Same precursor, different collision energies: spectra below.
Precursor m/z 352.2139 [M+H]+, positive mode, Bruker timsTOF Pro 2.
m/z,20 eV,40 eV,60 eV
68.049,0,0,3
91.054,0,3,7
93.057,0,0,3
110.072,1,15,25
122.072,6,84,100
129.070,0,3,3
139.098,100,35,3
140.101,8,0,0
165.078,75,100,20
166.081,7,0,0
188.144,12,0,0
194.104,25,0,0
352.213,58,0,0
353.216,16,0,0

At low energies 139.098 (C6H11N4+) dominates the spectrum; 122.072 (C6H8N3+) does so at high energies.
FRAGMENTS	194.104 C8H12N5O+, 188.144 C13H18N+, 165.078 C7H9N4O+, 139.098 C6H11N4+, 122.072 C6H8N3+, 110.072 C5H8N3+
FORMULA	C20H25N5O
SMILES	O=C(NCc1nnc2n1CCC2)N1CC2CCCCC21c1ccccc1
